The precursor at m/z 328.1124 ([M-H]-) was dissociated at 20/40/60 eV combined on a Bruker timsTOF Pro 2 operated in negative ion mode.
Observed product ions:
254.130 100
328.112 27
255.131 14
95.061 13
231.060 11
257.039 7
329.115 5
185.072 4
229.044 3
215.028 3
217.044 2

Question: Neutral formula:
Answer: C17H19N3O2S
Question: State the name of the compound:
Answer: N-(cyclopropylmethyl)-2-[(5-methyl-4-oxo-6-phenyl-1,4-dihydropyrimidin-2-yl)sulfanyl]acetamide
Question: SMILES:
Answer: Cc1c(-c2ccccc2)[nH]c(SCC(=O)NCC2CC2)nc1=O
